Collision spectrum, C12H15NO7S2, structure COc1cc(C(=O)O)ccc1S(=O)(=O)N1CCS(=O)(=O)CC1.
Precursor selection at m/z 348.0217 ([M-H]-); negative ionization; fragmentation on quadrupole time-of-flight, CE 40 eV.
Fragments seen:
strong (>30%): 197.990
medium (5-30%): 78.987 134.028 170.004 289.010
weak (<5%): 139.993 168.996 171.003 304.033
